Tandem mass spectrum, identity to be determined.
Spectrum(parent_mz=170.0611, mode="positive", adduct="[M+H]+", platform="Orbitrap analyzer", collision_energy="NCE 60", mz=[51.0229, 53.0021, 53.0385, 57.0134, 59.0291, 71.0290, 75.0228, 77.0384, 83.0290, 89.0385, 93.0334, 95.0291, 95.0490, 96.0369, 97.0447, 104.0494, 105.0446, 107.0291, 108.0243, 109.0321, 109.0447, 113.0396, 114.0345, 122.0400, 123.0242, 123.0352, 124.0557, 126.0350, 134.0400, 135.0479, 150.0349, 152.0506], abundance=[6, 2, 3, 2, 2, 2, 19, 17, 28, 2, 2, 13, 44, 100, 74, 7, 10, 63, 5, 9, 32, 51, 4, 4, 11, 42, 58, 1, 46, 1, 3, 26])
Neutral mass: 169.0539
Precursor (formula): C8H9FNO2+
Which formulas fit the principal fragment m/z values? 107.0291 C7H4F+; 97.0447 C6H6F+; 96.0369 C6H5F+
m/z 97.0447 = C6H6F+
Precursor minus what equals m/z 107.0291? CH5NO2
Class-specific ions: 109.0447 = fluorobenzyl; 77.0384 = phenyl
Give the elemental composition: C8H8FNO2
How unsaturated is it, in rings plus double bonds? 5
functional_groups: carboxylic acid; aniline nitrogen; benzene ring; aryl fluoride
Write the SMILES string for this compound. CNc1ccc(F)cc1C(=O)O
